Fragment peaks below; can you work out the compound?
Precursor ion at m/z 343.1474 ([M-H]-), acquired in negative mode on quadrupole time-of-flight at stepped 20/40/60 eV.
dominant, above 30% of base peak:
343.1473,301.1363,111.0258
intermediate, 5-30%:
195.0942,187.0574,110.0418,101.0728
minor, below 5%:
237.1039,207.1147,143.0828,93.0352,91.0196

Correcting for [M-H]-, the parent compound comes out at 343.1474 + 1.0073 = 344.1547 Da.
Elemental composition C19H21FN2O3 (+3.1 ppm, RDBE 10), picked from 62 formulas within 10 ppm.
Fragment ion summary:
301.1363 C17H18FN2O2-, loss of ketene (C2H2O)
187.0574 C12H8FO-, loss of C7H12N2O2
111.0258 C6H4FO-, loss of C13H16N2O2
101.0728 C4H9N2O-, loss of C15H11FO2
93.0352 C6H5O-, loss of C13H15FN2O2
Fragment-to-structure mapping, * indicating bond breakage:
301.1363 *NC(C)(C)C(=O)NCc1ccccc1Oc1ccccc1F
187.0574 *c1ccccc1Oc1ccccc1F
111.0258 *Oc1ccccc1F
101.0728 *NC(=O)C(C)(C)N*
Taken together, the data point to CC(=O)NC(C)(C)C(=O)NCc1ccccc1Oc1ccccc1F (C19H21FN2O3).
